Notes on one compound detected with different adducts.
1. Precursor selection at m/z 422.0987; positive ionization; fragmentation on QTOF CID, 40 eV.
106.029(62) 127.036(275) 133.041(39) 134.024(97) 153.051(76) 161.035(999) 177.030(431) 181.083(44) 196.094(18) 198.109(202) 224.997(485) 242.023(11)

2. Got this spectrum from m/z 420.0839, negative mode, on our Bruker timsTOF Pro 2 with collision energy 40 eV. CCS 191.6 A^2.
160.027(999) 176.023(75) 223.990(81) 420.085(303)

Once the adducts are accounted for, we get 421.0914 from 422.0987 as [M+H]+, 421.0912 from 420.0839 as [M-H]-.
Formula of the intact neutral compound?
C19H17F2N3O4S
Fragment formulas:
from the [M-H]- precursor, 160.027 C8H4N2O2-
Give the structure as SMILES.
[nH]1c(=O)[nH]c2ccc(S(=O)(=O)N3CCCCC3c3ccc(F)cc3F)cc2c1=O
